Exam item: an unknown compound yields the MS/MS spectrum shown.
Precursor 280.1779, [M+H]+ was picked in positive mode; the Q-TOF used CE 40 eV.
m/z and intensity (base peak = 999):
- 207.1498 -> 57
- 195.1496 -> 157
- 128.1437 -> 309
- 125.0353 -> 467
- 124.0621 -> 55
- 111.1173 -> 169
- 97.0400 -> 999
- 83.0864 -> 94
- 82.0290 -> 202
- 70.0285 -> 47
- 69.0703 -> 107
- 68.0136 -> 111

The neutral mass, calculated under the [M+H]+ assumption, is 280.1779 - 1.0073 = 279.1706 Da.
Formula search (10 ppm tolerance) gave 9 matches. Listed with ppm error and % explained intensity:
C13H21N5O2 +3.9 ppm, 100%
C13H29NOS2 +5.6 ppm, 41%
C8H22ClN9 +7.0 ppm, 43%
C8H19F2N9 -9.0 ppm, 81%
Fragment-based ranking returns C13H21N5O2; error = +3.9 ppm, RDBE = 6.
Peak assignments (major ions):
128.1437 C8H18N+, loss of C5H4N4O2
124.0621 C4H6N5+, loss of C9H16O2
111.1173 C8H15+, loss of C5H7N5O2
83.0864 C6H11+, loss of C7H11N5O2
82.0290 C4H4NO+, loss of C9H18N4O
69.0703 C5H9+, loss of C8H13N5O2
68.0136 C3H2NO+, loss of C10H20N4O
Assigned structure NC(=O)Cn1cc(C(=O)NCCC2CCCCC2)nn1; molecular formula C13H21N5O2.
